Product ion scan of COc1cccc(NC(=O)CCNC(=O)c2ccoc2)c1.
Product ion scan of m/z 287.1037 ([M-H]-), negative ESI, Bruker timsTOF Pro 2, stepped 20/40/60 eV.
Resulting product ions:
107.0383 100 C6H5NO-
122.0615 90 C7H8NO-
176.0715 87 C10H10NO2-
287.1039 62 C15H15N2O4-
110.0252 38 C5H4NO2-
160.0408 12 C9H6NO2-
164.0719 6 C9H10NO2-
134.0248 3 C7H4NO2-
161.0486 3 C9H7NO2-
CCS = 169.3
